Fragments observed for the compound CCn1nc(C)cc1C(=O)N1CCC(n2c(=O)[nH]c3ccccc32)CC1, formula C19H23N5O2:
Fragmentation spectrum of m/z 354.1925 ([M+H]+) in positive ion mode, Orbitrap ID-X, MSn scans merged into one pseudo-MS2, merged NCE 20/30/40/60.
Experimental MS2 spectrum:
ProductMz: 244.1081; 218.1289; 173.0710; 145.0759; 137.0708; 135.0553; 130.0650; 127.0503; 109.0396; 84.0807; 54.0338; 53.0386
Abundance: 49; 26; 70; 11; 52; 22; 13; 28; 100; 15; 26; 16
